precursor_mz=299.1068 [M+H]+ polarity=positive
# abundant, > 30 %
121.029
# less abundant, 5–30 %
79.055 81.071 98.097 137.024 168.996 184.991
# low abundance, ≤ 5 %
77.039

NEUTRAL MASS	298.0987
CANDIDATE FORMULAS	C16H17F3S (-2.6 ppm), C13H18N2O4S (+2.7 ppm), C10H16F6O3 (-2.8 ppm), C14H19FN2S2 (+7.2 ppm), C13H19ClN4S (-8.0 ppm); 42 CHNOPSFCl formulas within 10 ppm
FORMULA	C13H18N2O4S
SMILES	NC1CCCCC1NS(=O)(=O)c1ccc2c(c1)OCO2
INSTRUMENT	Bruker timsTOF Pro 2
COLLISION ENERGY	40 eV
CCS	168.7
